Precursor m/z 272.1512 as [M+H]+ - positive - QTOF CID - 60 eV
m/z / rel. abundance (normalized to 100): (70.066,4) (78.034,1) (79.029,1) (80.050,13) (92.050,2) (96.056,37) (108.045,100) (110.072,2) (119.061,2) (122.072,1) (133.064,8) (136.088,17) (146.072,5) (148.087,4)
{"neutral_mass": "271.1433", "precursor_ion": "C14H18N5O+", "fragments": "148.087 C8H10N3+; 146.072 C8H8N3+; 136.088 C7H10N3+; 108.045 C6H6NO+; 96.056 C4H6N3+; 80.050 C5H6N+; 70.066 C4H8N+", "diagnostic_ions": "70.066 = pyrrolinium (proline/pyrrolidine immonium)", "formula": "C14H17N5O", "rdbe": "9", "groups": "amide, pyrrolidine", "smiles": "Cc1[nH]ccc1C(=O)N1CCCC1c1ccc(N)nn1"}
